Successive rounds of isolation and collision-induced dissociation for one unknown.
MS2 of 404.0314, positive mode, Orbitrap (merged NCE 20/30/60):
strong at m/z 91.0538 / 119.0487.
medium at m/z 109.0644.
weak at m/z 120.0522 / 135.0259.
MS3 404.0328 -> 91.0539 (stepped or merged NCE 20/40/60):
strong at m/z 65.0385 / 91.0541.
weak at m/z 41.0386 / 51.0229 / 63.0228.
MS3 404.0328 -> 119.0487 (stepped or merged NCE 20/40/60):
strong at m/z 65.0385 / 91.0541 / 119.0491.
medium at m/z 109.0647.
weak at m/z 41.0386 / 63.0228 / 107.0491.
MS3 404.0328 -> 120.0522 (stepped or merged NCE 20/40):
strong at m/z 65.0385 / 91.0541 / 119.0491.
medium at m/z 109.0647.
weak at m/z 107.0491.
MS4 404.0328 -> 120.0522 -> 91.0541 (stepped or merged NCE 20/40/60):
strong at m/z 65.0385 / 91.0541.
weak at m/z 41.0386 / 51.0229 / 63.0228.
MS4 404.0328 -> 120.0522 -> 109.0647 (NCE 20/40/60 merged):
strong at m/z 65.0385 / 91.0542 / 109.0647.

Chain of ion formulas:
C19H19BrNO2S+ -(C12H12BrNO2S)-> C7H7+
C19H19BrNO2S+ -(C11H12BrNOS)-> C8H7O+
adduct	[M+H]+
formula	C19H18BrNO2S
smiles	Cc1ccccc1C(=O)Oc1ccc(Br)cc1C(=S)N1CCCC1
